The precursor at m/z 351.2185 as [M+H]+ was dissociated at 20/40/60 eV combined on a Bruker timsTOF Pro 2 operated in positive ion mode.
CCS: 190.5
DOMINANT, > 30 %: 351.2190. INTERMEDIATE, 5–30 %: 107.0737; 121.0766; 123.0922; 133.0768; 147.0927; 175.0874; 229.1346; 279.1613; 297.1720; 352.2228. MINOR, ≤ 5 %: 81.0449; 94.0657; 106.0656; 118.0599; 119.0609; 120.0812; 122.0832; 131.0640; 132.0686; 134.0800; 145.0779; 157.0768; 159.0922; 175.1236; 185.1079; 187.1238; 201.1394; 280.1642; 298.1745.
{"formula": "C21H26N4O", "fragments": "297.1720 C17H21N4O+, 279.1613 C17H19N4+, 175.0874 C10H11N2O+, 133.0768 C8H9N2+, 121.0766 C7H9N2+", "groups": "amide; pyridine; pyrazole", "smiles": "c1(CNC(=O)C2C3CCC2(c2ccnn2C2CCC2)C3)ccnc(C)c1", "name": "1-(1-cyclobutyl-1H-pyrazol-5-yl)-N-[(2-methylpyridin-4-yl)methyl]bicyclo[2.1.1]hexane-5-carboxamide"}
